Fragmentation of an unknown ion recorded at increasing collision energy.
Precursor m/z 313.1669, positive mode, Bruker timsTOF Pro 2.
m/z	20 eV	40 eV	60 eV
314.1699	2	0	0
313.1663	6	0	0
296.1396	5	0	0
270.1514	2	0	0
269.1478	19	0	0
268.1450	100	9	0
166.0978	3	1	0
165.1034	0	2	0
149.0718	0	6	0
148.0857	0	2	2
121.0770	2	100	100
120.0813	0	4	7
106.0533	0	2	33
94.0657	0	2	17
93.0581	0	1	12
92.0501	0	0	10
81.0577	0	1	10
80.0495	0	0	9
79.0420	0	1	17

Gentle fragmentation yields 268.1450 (C16H18N3O+) as the main ion, while stronger fragmentation makes 121.0770 (C7H9N2+) the main ion.
1. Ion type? [M+H]+
2. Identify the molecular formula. C17H20N4O2
3. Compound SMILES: CN(C)c1ccnc(C(=O)NC(C)(C(N)=O)c2ccccc2)c1
